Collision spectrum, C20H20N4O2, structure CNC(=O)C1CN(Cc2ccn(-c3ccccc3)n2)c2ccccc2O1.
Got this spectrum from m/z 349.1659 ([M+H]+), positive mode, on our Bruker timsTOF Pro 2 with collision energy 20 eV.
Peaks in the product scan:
+++, > 30 %: [157.0760	349.1687]
++, 5–30 %: [161.1179	214.0996]
+, ≤ 5 %: [165.0698]
Ion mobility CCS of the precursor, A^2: 177.9
